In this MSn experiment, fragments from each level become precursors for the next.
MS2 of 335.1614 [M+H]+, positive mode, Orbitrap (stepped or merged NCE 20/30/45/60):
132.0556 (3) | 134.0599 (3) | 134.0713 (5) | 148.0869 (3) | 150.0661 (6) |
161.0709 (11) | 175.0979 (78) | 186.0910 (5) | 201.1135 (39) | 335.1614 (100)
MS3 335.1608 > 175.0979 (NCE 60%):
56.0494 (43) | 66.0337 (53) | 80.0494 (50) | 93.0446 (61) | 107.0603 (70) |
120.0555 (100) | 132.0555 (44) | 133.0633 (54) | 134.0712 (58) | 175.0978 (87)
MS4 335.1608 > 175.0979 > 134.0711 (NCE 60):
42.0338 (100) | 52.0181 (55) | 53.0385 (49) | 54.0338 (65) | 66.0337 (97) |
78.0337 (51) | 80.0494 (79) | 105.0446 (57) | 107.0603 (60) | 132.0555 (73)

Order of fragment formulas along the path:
C18H19N6O+ -(C9H8N2O)-> C9H11N4+ -(C2H3N)-> C7H8N3+
Empirical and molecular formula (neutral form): C18H18N6O
Structure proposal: Cc1cc2c(N3CCN(c4nc5ccccc5o4)CC3)nccn2n1
